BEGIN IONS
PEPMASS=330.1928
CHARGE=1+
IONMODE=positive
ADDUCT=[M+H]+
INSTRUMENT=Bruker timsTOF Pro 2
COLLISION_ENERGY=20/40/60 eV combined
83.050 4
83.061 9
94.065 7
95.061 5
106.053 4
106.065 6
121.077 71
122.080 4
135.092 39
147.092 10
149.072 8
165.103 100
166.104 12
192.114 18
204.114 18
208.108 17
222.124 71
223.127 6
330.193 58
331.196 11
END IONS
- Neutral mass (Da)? 329.1852
- Parent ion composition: C17H24N5O2+
- Fragment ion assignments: 222.124 C11H16N3O2+; 192.114 C10H14N3O+; 165.103 C9H13N2O+; 135.092 C8H11N2+; 121.077 C7H9N2+
- Can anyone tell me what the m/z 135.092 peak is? C8H11N2+
- Which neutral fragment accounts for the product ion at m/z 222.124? C6H8N2
- Candidate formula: C17H23N5O2
- Degrees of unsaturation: 9
- Functional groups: amide, aniline nitrogen, pyridine, imidazole
- Tentative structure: CN(C)c1ccnc(C(=O)NC2CCOC(c3cncn3C)C2)c1
- Record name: 4-(dimethylamino)-N-[2-(1-methyl-1H-imidazol-5-yl)oxan-4-yl]pyridine-2-carboxamide
